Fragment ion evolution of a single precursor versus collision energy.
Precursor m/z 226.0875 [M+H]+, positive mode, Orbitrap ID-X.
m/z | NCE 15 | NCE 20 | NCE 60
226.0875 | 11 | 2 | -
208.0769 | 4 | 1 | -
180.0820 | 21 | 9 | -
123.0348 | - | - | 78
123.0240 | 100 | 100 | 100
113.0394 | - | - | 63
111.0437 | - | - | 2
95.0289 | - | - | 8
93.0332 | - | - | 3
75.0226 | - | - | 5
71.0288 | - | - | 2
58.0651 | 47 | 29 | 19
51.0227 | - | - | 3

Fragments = 180.0820 C10H11FNO+; 123.0240 C7H4FO+; 58.0651 C3H8N+
Formula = C11H12FNO3
Smiles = c1(F)ccc(C(=O)NC(C)(C)C(=O)O)cc1
